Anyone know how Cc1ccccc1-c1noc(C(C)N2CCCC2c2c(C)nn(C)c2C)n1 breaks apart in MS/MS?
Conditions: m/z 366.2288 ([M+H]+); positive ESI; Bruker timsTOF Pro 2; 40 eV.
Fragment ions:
163.124 100
96.081 28
123.092 13
206.166 12
111.092 10
185.108 5
159.093 4
148.100 3
165.137 3
158.097 3
161.108 2
137.108 2
147.092 2
CCS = 180.7
